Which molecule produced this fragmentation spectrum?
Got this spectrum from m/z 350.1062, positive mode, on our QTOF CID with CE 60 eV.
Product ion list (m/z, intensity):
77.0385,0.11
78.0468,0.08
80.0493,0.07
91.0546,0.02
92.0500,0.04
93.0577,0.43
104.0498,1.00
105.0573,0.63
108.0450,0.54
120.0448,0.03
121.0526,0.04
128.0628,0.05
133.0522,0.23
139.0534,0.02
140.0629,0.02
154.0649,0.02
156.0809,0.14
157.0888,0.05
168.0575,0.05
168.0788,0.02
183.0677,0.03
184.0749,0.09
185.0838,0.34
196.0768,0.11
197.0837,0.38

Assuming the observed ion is [M+H]+, M is 350.1062 - 1.0073 = 349.0989 Da.
86 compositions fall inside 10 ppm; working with C17H19NO5S (+1.5 ppm; RDBE 9).
Identify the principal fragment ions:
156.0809 C11H10N+, loss of C6H10O5S
133.0522 C8H7NO+, loss of C9H13O4S
108.0450 C6H6NO+, loss of C11H14O4S
105.0573 C7H7N+, loss of C10H13O5S
104.0498 C7H6N+, loss of C10H14O5S
93.0577 C6H7N+, loss of C11H13O5S
77.0385 C6H5+, loss of C11H15NO5S; phenyl
Give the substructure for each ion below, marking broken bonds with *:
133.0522 *CC(=O)Nc1ccc(*)cc1
108.0450 *Nc1ccc(O*)cc1
93.0577 *Nc1ccc(*)cc1
Best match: CCOCC(=O)Nc1ccc(Oc2ccc(S(C)(=O)=O)cc2)cc1 [C17H19NO5S]
